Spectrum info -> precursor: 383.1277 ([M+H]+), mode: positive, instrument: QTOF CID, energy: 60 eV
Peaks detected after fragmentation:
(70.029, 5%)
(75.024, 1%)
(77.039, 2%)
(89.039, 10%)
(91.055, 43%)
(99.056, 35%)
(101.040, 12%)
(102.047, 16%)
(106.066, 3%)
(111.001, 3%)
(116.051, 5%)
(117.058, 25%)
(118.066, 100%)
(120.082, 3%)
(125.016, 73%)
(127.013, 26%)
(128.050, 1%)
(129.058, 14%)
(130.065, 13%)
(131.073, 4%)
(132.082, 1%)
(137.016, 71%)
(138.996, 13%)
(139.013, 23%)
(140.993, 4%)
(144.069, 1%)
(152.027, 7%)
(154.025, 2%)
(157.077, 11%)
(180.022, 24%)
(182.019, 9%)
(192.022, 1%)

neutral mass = 382.1197
precursor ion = C20H20ClN4O2+
fragments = 125.016 C7H6Cl+; 118.066 C8H8N+; 91.055 C7H7+
formula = C20H19ClN4O2
rdbe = 13
groups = aniline nitrogen; urea; benzene ring; aryl chloride
smiles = O=C1NCCN1Cc1ccccc1NCc1ncc(-c2ccccc2Cl)o1
